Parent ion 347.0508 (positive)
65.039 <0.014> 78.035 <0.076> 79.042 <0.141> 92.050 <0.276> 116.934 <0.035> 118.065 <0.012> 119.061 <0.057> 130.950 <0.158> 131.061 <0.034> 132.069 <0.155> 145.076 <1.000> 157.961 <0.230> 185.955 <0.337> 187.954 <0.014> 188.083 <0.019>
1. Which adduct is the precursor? [M+H]+
2. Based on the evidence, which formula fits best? C15H15BrN4O
3. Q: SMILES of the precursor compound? Cn1cc(Br)cc1C(=O)NCCc1nc2ccccc2[nH]1
4. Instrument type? Bruker timsTOF Pro 2
5. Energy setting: 60 eV
6. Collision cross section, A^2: 176.2
